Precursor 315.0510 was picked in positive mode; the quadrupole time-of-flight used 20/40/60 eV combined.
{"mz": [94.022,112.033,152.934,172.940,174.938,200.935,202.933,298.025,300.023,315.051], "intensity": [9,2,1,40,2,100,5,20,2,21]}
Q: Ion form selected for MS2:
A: [M+H]+
Q: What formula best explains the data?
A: C13H16BrFN2O
Q: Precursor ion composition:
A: C13H17BrFN2O+
Q: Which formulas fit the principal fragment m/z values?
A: 298.025 C13H14BrFNO+; 200.935 C7H3BrFO+; 172.940 C6H3BrF+; 94.022 C6H3F+
Q: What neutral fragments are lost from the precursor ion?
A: H3N (ammonia) to 298.025
Q: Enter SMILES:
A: NCC1CCN(C(=O)c2cc(F)ccc2Br)CC1
Q: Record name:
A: 1-[1-(2-bromo-5-fluorobenzoyl)piperidin-4-yl]methanamine
